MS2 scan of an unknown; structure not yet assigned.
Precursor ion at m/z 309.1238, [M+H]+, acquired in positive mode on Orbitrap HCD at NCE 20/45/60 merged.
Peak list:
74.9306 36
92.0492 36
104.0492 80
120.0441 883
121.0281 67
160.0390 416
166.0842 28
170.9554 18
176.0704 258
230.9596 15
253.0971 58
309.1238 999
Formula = C18H16N2O3
Smiles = c12nc(-c3ccc(NC(=O)CC)cc3)oc(=O)c1cccc2C
Name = N-[4-(8-methyl-4-oxo-4H-3,1-benzoxazin-2-yl)phenyl]propanamide
